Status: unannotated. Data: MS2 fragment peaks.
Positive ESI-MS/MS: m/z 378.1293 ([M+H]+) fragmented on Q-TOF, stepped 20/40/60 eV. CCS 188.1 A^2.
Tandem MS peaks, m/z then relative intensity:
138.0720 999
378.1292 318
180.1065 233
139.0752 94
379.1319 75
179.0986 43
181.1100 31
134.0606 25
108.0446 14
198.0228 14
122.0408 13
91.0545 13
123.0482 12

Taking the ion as [M+H]+, the neutral mass is 378.1293 - 1.0073 = 377.1220 Da.
Of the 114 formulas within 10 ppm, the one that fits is C18H20FN3O3S (+2.9 ppm, RDBE 10).
Sub-formulas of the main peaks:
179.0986 C10H12FN2+, loss of C8H9NO3S
138.0720 C8H9FN+, loss of C10H12N2O3S
Fragmentation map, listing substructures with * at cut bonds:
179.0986 *N1CCN(c2ccccc2F)CC1
Identified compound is N-(4-{[4-(2-fluorophenyl)piperazin-1-yl]sulfonyl}phenyl)acetamide; C18H20FN3O3S; CC(=O)Nc1ccc(S(=O)(=O)N2CCN(c3ccccc3F)CC2)cc1
